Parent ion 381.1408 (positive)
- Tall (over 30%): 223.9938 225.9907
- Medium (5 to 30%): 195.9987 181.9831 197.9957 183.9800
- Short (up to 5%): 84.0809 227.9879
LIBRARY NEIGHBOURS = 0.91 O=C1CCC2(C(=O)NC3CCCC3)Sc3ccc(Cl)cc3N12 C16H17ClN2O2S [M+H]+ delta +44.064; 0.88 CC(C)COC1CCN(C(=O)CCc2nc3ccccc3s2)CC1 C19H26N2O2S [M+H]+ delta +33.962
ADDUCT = [M+H]+
CANDIDATE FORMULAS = C17H30ClO3PS (-1.7 ppm), C19H25ClN2O2S (+2.6 ppm), C19H22ClFN2O3 (+8.5 ppm); 127 CHNOPSFCl formulas within 10 ppm
FORMULA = C19H25ClN2O2S
PRECURSOR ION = C19H26ClN2O2S+
SMILES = CC(C)COC1CCN(C(=O)CCc2nc3cc(Cl)ccc3s2)CC1
INSTRUMENT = Bruker timsTOF Pro 2
COLLISION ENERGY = 40 eV
CCS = 198.8
